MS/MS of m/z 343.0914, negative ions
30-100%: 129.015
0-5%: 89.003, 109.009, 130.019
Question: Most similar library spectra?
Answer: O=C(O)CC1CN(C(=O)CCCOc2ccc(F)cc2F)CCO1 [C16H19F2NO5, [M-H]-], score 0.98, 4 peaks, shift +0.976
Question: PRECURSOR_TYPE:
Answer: [M+HCOO]-
Question: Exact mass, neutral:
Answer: 298.0929
Question: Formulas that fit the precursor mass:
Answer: C14H13F3N2O2 (+1.0 ppm), C9H16F6N2S (-2.2 ppm), C12H24ClO2PS (+3.0 ppm), C13H18ClF3O2 (-5.2 ppm), C10H20FN2O3PS (+5.3 ppm); 46 CHNOPSFCl formulas within 10 ppm
Question: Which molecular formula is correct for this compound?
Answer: C14H13F3N2O2
Question: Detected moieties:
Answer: alcohol; benzene ring; pyridine; aryl fluoride
Question: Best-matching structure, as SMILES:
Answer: OC(CNc1cccc(F)n1)COc1ccc(F)c(F)c1
Question: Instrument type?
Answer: Bruker timsTOF Pro 2
Question: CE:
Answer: 40 eV
Question: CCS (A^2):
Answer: 172.8
